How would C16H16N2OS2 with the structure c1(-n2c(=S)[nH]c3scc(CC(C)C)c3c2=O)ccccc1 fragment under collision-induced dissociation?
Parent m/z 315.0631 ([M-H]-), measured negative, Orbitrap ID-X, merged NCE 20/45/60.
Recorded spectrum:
Large (over 30%):
196.0256 315.0634 [C16H15N2OS2-]
Medium (5 to 30%):
57.9751 109.0112 152.9706 179.9937 181.0019 255.0961
